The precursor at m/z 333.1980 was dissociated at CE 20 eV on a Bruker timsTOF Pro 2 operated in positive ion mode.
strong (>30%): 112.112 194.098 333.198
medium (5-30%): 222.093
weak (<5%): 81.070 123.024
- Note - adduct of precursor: [M+H-H2O]+
- If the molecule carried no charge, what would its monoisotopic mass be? 350.2006
- What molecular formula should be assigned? C19H27FN2O3
- Annotate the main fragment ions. 222.093 C12H13FNO2+, 194.098 C11H13FNO+, 123.024 C7H4FO+, 112.112 C7H14N+, 81.070 C6H9+
- Hydrogen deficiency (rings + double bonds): 7
- Structure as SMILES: CC(C)C(NC(=O)c1ccccc1F)C(=O)N(C)CC1(O)CCCC1
